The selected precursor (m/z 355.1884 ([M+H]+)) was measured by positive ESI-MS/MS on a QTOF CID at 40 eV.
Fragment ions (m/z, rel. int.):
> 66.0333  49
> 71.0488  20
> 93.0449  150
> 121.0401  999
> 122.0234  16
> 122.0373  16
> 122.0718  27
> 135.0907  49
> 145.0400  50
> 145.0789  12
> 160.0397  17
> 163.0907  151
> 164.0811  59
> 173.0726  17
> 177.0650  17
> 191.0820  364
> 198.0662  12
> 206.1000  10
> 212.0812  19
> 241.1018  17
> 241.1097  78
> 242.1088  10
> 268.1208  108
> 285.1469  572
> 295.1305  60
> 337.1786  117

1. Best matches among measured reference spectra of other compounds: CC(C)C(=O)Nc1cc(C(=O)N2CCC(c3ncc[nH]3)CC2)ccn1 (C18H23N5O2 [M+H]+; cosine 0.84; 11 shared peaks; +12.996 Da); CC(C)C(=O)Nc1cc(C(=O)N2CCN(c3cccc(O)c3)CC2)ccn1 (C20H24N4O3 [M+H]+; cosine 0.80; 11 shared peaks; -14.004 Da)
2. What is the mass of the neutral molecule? 354.1804
3. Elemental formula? C18H22N6O2
4. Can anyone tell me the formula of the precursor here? C18H23N6O2+
5. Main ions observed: 295.1305 C15H15N6O+, 191.0820 C10H11N2O2+, 164.0811 C8H10N3O+, 121.0401 C6H5N2O+, 93.0449 C5H5N2+
6. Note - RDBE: 11
7. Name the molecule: 2-methyl-N-{4-[4-(pyrazin-2-yl)piperazine-1-carbonyl]pyridin-2-yl}propanamide
8. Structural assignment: c1nccnc1N1CCN(C(=O)c2ccnc(NC(=O)C(C)C)c2)CC1
